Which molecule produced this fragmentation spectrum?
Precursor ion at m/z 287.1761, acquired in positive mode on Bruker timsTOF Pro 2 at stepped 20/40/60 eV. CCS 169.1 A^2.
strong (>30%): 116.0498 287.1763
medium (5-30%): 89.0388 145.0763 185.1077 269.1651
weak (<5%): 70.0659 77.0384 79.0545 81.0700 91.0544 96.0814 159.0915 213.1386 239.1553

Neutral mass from [M+H]+: 287.1761 - 1.0073 = 286.1688 Da.
At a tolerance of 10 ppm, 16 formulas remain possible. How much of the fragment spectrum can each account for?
C8H24FN6O2P +2.0 ppm, 28%
C17H22N2O2 +2.4 ppm, 99%
C7H20F2N8O2 +3.8 ppm, 25%
C10H19FN8O +7.8 ppm, 39%
Peak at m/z 239.1553: consistent with C16H19N2+ from C17H22N2O2, impossible for C10H19FN8O.
Since C17H22N2O2 explains more fragment intensity than any rival, it was chosen (+2.4 ppm, RDBE 8).
Identify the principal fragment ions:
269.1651 C17H21N2O+, loss of water (H2O)
185.1077 C12H13N2+, loss of C5H10O2
145.0763 C9H9N2+, loss of C8H14O2
116.0498 C8H6N+, loss of C9H17NO2
89.0388 C7H5+, loss of C10H18N2O2
79.0545 C6H7+, loss of C11H16N2O2
Bond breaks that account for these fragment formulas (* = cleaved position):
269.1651 *C1CCOCC1C1CCCN1Cc1cccc(C#N)c1
185.1077 *C1CCCN1Cc1cccc(C#N)c1
145.0763 *CN(*)Cc1cccc(C#N)c1
116.0498 *Cc1cccc(C#N)c1
Formula C17H22N2O2 - structure O1CCC(O)C(C2CCCN2Cc2cccc(C#N)c2)C1.
Note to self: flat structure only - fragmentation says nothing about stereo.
